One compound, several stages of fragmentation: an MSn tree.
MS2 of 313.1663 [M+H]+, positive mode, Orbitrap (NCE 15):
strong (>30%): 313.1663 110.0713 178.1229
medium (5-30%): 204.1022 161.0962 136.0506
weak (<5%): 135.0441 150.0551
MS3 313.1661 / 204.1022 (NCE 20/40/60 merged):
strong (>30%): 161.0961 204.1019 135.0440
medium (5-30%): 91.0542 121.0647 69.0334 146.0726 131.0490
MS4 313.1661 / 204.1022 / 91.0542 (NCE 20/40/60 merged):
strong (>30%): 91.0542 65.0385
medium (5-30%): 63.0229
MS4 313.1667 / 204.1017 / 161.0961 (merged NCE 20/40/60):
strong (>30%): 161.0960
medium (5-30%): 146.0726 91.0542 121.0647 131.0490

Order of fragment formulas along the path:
C17H21N4O2+, minus C5H7N3 gives C12H14NO2+, minus C5H7NO2 gives C7H7+
C17H21N4O2+, minus C5H7N3 gives C12H14NO2+, minus CHNO gives C11H13O+
formula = C17H20N4O2
smiles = COc1ccc(C2CCCN2C(=O)Nc2ccnc(C)n2)cc1
